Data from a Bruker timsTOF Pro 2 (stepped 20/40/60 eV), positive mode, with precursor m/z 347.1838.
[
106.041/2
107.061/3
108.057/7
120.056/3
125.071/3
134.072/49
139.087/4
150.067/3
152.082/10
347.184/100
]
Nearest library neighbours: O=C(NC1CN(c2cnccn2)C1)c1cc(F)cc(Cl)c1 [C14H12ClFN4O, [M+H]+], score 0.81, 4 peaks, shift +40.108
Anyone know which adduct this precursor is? [M+H]+
Formulas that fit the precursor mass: C16H22N6O3 (+3.4 ppm), C11H28FN4O5P (-4.7 ppm), C16H30N2O2S2 (+4.8 ppm), C21H24F2O2 (+6.0 ppm); 50 CHNOPSFCl formulas within 10 ppm
Write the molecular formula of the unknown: C16H22N6O3
Identify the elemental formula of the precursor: C16H23N6O3+
Which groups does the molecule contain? tertiary amine, morpholine, pyrimidine
Compound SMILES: Cn1c(CN2CCOC(CNc3cccnn3)C2)cc(=O)n(C)c1=O
